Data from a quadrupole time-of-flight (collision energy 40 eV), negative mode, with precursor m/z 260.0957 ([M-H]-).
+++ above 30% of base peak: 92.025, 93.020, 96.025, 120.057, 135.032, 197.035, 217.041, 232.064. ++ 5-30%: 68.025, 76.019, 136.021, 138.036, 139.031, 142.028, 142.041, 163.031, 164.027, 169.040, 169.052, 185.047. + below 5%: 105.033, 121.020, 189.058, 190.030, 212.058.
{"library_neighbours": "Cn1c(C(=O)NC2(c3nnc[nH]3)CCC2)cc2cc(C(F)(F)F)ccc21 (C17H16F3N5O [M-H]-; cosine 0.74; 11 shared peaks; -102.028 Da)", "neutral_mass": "261.1026", "formula": "C12H12FN5O", "fragments": "232.064 C10H7FN5O-, 217.041 C9H4FN5O-, 197.035 C9H3N5O-, 135.032 C5H3N4O-, 120.057 C6H6N3-, 96.025 C5H3FN-, 93.020 C3HN4-, 92.025 C4H2N3-", "groups": "amide; pyridine; aryl fluoride", "smiles": "O=C(NC1(c2nnc[nH]2)CCC1)c1cncc(F)c1"}
